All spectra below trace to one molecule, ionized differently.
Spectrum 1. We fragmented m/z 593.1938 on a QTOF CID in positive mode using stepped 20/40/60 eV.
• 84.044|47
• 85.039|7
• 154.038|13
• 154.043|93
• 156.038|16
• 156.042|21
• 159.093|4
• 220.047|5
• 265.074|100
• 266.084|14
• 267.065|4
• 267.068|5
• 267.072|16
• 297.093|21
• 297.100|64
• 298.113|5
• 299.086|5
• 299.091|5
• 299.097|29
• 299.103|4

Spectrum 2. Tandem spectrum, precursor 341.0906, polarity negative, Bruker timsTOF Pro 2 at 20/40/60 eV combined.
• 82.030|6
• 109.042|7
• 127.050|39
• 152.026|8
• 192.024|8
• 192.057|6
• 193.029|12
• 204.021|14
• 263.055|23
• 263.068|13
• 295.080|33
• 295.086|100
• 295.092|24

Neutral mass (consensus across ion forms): 296.0933 from 593.1938 as [2M+H]+, 296.0924 from 341.0906 as [M+HCOO]-
Q: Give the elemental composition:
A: C14H17ClN2O3
Q: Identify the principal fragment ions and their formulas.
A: from the [2M+H]+ precursor, 297.100 C14H18ClN2O3+, 265.074 C13H14ClN2O2+, 154.043 C8H9ClN+, 85.039 C3H5N2O+, 84.044 C4H6NO+
Q: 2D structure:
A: O=C1CCC(C(=O)NCC(OC)c2cccc(Cl)c2)N1
